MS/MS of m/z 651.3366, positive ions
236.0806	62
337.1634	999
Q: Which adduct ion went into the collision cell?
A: [2M+Na]+
Q: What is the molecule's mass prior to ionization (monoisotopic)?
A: 314.1743
Q: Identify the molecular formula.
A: C17H22N4O2
Q: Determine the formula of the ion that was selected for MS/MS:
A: C34H44N8NaO4+
Q: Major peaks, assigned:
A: 337.1634 C17H22N4NaO2+; 236.0806 C12H11N3NaO+
Q: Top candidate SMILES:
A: CC1(O)CCN(C(=O)NCc2cccc(Cn3cccn3)c2)C1
Q: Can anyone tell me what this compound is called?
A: 3-hydroxy-3-methyl-N-({3-[(1H-pyrazol-1-yl)methyl]phenyl}methyl)pyrrolidine-1-carboxamide
Q: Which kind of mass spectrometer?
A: Bruker timsTOF Pro 2
Q: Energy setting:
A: 20/40/60 eV combined
Q: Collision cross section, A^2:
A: 237.5
